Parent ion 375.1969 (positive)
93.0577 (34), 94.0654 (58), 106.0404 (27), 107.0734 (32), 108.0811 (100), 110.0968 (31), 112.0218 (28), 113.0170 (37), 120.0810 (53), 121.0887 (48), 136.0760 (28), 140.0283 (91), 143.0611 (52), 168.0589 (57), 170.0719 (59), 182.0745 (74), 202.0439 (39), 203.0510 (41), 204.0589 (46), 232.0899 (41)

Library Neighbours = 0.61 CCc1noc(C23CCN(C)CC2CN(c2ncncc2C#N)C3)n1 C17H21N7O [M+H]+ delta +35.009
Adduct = [M+H]+
Candidate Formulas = C18H26N6OS (+2.0 ppm), C20H27ClN4O (+6.1 ppm), C15H27ClF4N4 (+9.6 ppm); 66 CHNOPSFCl formulas within 10 ppm
Formula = C18H26N6OS
Smiles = CCSc1cncc(N2CC3CN(C)CCC3(c3nc(CC)no3)C2)n1
Instrument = Bruker timsTOF Pro 2
Collision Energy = 60 eV
Ccs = 190.1
